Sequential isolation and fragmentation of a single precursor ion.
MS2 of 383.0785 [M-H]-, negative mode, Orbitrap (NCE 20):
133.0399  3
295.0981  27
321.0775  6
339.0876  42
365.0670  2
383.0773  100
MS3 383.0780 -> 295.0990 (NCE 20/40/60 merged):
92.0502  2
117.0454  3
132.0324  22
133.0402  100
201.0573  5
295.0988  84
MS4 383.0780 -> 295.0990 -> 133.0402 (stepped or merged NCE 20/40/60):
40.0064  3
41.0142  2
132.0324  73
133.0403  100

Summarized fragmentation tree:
C18H12FN4O5- -(C2O4)-> C16H12FN4O-
- Suggest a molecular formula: C18H13FN4O5
- Predicted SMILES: O=C(O)c1ccc(Nc2nc(Nc3ccc(O)c(C(=O)O)c3)ncc2F)cc1
